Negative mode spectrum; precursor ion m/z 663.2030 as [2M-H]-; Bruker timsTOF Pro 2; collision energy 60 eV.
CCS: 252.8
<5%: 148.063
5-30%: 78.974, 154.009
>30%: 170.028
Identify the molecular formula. C14H16N6O2S. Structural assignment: C(Cc1ccc(S(N)(=O)=O)cc1)Nc1ccc2nc(C)nn2n1.
